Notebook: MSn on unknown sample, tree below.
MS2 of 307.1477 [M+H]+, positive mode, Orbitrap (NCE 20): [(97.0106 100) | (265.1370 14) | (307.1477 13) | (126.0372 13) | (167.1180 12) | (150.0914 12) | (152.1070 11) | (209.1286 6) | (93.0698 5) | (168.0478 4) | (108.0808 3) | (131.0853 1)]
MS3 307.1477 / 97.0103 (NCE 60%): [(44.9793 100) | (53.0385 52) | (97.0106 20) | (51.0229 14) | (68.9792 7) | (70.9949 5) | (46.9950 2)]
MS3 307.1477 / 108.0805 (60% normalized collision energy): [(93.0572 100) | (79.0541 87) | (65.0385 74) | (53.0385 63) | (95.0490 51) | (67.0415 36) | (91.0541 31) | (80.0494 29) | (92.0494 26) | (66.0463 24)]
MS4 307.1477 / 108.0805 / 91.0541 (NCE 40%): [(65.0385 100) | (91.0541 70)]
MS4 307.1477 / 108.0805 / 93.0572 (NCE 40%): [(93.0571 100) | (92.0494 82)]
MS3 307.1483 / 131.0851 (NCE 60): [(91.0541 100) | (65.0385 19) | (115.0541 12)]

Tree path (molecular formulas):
C16H23N2O2S+, minus C11H18N2O2 gives C5H5S+
C16H23N2O2S+, minus C9H13NO2S gives C7H10N+, minus H3N gives C7H7+
C16H23N2O2S+, minus C9H13NO2S gives C7H10N+, minus CH3 gives C6H7N+
1. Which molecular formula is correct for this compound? C16H22N2O2S
2. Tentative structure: s1ccc(CN(C(C)=O)C2CC23CCN(C(C)=O)CC3)c1
